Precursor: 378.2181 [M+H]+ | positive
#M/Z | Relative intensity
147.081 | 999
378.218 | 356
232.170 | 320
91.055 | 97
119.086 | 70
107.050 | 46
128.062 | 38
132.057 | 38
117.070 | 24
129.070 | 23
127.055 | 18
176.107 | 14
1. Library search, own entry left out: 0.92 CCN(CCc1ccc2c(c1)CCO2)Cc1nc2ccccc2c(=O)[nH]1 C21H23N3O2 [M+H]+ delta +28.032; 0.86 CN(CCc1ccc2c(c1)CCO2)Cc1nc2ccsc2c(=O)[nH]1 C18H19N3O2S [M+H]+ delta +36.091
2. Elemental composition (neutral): C23H27N3O2
3. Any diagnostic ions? 107.050 = hydroxybenzyl, 91.055 = benzyl/tropylium
4. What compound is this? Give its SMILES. c1cccc2nc(CN(CCc3ccc4c(c3)CCO4)C(C)CC)[nH]c(=O)c12
5. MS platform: Bruker timsTOF Pro 2
6. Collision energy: 20/40/60 eV combined
7. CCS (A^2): 187.2
